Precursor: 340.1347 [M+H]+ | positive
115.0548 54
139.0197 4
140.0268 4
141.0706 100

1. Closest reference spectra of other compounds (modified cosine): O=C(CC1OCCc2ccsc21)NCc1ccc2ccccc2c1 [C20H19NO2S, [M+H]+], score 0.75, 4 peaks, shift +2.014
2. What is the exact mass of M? 339.1271
3. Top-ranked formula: C20H18FNO3
4. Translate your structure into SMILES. COc1ccc(F)c(C(=O)NCc2ccc3ccccc3c2)c1OC
5. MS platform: Bruker timsTOF Pro 2
6. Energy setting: 60 eV
7. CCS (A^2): 180.4
